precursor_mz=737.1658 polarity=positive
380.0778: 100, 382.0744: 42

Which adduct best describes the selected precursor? [2M+Na]+. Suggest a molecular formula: C18H16ClN3O3. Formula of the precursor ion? C36H32Cl2N6NaO6+. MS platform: Bruker timsTOF Pro 2. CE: 40 eV. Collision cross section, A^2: 250.6.
